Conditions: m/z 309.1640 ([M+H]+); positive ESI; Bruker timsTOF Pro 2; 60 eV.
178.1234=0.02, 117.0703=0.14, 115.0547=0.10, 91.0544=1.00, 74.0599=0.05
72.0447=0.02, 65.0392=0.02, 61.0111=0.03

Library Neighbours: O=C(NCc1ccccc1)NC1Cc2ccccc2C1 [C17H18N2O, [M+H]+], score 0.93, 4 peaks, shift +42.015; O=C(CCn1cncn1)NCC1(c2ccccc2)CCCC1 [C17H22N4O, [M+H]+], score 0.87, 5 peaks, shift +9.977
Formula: C16H24N2O2S
Fragments: 117.0703 C9H9+; 115.0547 C9H7+; 91.0544 C7H7+; 74.0599 C3H8NO+; 61.0111 C2H5S+
Rdbe: 6
Smiles: CSCCC(N)C(=O)N1CCOC(Cc2ccccc2)C1
